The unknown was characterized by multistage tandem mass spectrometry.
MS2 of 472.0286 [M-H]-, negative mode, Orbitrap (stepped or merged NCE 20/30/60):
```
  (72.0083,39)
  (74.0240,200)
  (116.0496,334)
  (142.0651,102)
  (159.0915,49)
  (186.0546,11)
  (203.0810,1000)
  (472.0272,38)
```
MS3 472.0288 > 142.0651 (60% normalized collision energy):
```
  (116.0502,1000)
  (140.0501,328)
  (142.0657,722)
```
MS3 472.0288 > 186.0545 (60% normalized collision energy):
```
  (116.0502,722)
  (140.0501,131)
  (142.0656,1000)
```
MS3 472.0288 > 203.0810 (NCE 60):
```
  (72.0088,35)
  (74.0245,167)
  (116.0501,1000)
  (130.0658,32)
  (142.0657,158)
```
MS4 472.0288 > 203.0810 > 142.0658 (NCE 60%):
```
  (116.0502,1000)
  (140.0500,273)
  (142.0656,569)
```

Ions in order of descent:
C22H16Cl2N3O3S- -(C11H5Cl2NOS)-> C11H11N2O2- -(CH3NO2)-> C10H8N-
Q: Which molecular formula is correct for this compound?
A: C22H17Cl2N3O3S
Q: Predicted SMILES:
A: O=C(Cc1csc(-c2c(Cl)cccc2Cl)n1)NC(Cc1c[nH]c2ccccc12)C(=O)O
